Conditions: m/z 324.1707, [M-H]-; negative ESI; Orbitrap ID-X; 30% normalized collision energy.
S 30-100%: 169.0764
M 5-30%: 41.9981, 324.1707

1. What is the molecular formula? C19H23N3O2
2. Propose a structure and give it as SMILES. Cc1nc(-c2ccccc2)ncc1C(=O)NC1CCC(CO)CC1
